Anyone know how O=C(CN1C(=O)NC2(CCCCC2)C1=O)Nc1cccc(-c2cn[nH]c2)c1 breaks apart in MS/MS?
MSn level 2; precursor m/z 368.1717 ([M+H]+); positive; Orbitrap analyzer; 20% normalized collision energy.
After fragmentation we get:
BIG PEAKS, above 30% of base peak: m/z 130.0649, 153.1021, 160.0868, 181.0972, 199.1078, 209.0923, 368.1719
MID-SIZE PEAKS, 5-30%: m/z 152.0680, 194.0782, 211.1063, 350.1617
